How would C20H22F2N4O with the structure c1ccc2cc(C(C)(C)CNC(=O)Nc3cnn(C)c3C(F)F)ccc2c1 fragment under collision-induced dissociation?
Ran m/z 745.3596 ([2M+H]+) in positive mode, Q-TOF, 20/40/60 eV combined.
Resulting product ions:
128.062 116
141.070 91
183.118 159
373.184 999 C20H23F2N4O+
CCS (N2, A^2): 263.5
